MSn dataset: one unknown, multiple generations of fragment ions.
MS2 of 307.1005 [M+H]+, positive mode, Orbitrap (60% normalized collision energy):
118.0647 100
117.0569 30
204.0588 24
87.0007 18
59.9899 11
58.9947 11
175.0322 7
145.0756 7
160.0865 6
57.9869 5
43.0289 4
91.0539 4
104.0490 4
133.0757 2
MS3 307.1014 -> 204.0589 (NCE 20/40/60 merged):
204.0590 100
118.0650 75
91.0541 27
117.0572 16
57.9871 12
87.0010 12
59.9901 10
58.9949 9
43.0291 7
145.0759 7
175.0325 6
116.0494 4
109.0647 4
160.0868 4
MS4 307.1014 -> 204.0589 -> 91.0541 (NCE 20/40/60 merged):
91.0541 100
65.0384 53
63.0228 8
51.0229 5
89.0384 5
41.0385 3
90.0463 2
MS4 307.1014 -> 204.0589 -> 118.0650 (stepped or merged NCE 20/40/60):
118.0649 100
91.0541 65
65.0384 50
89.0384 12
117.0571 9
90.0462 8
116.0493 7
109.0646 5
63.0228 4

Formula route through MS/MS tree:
C17H15N4S+ -(C7H5N)-> C10H10N3S+ -(C3H3N3S)-> C7H7+
C17H15N4S+ -(C7H5N)-> C10H10N3S+ -(C2H2N2S)-> C8H8N+
- Which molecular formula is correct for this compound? C17H14N4S
- Inferred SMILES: c1cccc(C2=Nn3nc(-c4cccc(C)c4)nc3SC2)c1
